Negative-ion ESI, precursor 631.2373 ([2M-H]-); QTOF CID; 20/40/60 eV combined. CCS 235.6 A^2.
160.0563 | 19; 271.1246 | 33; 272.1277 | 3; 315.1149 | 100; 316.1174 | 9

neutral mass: 316.1223
formula: C17H17FN2O3
rdbe: 10
smiles: C(=O)(c1cc2ccc(F)cc2nc1C)N1CCCC(C(=O)O)C1
